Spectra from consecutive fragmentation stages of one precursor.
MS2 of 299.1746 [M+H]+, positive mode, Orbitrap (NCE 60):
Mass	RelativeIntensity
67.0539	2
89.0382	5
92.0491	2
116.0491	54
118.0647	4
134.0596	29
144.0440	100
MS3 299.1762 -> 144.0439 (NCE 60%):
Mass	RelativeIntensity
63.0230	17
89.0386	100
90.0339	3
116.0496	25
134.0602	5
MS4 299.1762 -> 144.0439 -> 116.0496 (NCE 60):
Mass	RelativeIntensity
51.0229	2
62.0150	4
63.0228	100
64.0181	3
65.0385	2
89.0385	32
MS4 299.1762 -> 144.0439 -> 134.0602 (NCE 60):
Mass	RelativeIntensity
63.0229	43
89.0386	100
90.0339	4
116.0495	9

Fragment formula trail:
C18H23N2O2+ -(C9H17NO)-> C9H6NO+ -(CO)-> C8H6N+
Question: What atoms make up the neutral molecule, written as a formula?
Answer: C18H22N2O2
Question: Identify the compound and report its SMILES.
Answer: O=C(NCC1CCOC2(CCC2)C1)c1cc2ccccn2c1
Question: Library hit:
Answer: N-({5-oxaspiro[3.5]nonan-8-yl}methyl)indolizine-2-carboxamide
